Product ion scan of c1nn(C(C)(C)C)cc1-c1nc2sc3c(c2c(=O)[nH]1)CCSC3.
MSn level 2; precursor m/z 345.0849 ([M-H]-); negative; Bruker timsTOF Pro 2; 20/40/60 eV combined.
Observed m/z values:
Strong (> 30 %)	345.086 [C16H17N4OS2-], 299.098 [C15H15N4OS-]
Medium (5–30 %)	241.020 [C11H5N4OS-], 148.088, 216.024, 242.027 [C11H6N4OS-], 243.035 [C11H7N4OS-], 215.016 [C10H5N3OS-], 92.025, 90.010
Weak (≤ 5 %)	65.015 [C3HN2-], 150.001, 228.025 [C11H6N3OS-]
CCS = 192.0
